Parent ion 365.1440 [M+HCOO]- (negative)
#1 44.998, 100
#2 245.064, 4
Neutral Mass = 320.1460
Formula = C13H19F3N4O2
Fragments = 44.998 CHO2-
Smiles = CC(C)(C)OC(=O)NCc1nnc2n1CC(C(F)(F)F)CC2
Instrument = Orbitrap ID-X
Collision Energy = NCE 15/20/60 merged
